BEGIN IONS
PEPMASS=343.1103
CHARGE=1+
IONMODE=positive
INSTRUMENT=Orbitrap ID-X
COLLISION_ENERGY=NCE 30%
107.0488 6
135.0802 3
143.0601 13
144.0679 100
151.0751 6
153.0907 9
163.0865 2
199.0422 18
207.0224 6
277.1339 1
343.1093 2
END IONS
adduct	[M+H]+
formula	C18H18N2O3S
smiles	CCOc1cc(C)ccc1S(=O)(=O)Nc1cccc2cccnc12
